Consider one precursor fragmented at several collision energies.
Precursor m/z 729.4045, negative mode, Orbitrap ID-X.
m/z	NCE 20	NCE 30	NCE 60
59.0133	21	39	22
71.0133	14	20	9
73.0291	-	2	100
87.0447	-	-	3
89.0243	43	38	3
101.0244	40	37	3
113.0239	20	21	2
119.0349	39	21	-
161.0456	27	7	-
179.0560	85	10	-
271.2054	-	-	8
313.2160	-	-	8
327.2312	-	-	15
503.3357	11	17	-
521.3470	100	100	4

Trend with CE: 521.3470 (C30H49O7-) dominant early, 73.0291 (C3H5O2-) dominant late.
Which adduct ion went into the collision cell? [M+HCOO]-. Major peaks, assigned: 521.3470 C30H49O7-, 503.3357 C30H47O6-, 327.2312 C22H31O2-, 179.0560 C6H11O6-, 161.0456 C6H9O5-, 119.0349 C4H7O4-, 113.0239 C5H5O3-, 101.0244 C4H5O3-. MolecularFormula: C36H60O12. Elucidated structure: C1(C)(C(=O)OC2OC(CO)C(O)C(O)C2O)C(O)CC(O)C23CC24CCC2(C)C(C(C)CC(O)C(O)C(C)(C)O)CCC2(C)C4CCC13.
